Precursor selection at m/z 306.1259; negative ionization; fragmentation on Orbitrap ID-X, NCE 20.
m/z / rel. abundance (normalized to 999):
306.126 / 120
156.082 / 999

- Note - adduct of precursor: [M-H]-
- Which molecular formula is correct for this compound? C18H17N3O2
- Major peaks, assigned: 156.082 C11H10N-
- What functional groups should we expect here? amide, methoxy, benzene ring, pyridine
- Please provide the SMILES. COc1ccc(NC(=O)C(c2ccccc2)n2cccc2)cn1
